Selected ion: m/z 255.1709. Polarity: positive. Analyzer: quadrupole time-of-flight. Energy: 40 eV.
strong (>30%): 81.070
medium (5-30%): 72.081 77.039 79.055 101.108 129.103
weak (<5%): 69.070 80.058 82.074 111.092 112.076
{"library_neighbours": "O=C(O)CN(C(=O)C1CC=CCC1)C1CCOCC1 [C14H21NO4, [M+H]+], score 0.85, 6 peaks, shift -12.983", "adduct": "[M+H]+", "candidate_formulas": "C13H22N2O3 (+2.3 ppm), C11H19FN6 (-7.5 ppm), C13H22F4 (-8.4 ppm), C13H25ClF2 (+9.2 ppm); 8 CHNOPSFCl formulas within 10 ppm", "formula": "C13H22N2O3", "fragments": "81.070 C6H9+, 79.055 C6H7+, 72.081 C4H10N+", "diagnostic_ions": "72.081 = valine immonium", "rdbe": "4", "smiles": "CC1(C)CNC(=O)C1NC(=O)C1CCC(O)CC1"}
